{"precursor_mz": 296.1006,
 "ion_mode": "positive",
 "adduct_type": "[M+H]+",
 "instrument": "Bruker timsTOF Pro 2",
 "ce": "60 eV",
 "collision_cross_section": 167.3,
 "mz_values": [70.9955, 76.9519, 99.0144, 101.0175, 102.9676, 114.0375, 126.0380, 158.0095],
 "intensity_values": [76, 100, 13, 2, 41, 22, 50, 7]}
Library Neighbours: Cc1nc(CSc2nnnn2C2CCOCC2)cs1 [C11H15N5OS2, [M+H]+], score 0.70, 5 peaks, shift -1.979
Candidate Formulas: C12H9N9O (+1.1 ppm), C12H17N5S2 (+2.7 ppm), C11H13F4N3O2 (-3.6 ppm), C17H11F2N3 (+4.1 ppm); 36 CHNOPSFCl formulas within 10 ppm
Formula: C12H17N5S2
Smiles: CCc1nc(CSc2nnnn2C2CCCC2)cs1
